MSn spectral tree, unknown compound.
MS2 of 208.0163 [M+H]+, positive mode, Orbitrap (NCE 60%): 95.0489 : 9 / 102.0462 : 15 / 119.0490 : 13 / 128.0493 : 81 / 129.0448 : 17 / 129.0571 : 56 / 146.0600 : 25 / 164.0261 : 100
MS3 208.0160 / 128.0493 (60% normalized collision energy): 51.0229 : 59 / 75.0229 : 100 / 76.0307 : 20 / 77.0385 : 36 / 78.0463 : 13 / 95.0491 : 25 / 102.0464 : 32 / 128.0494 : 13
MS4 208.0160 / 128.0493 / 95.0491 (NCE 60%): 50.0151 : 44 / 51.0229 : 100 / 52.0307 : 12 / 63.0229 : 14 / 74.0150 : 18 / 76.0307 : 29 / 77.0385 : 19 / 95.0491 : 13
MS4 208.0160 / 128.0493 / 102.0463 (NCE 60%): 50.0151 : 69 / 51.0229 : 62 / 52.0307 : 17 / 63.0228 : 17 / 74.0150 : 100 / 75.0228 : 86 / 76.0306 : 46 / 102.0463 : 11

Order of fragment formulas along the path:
C10H7ClNO2+, minus CHClO2 gives C9H6N+, minus CN gives C8H6+
Question: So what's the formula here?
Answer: C10H6ClNO2
Question: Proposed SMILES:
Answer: O=C(O)c1ccc2ncccc2c1Cl
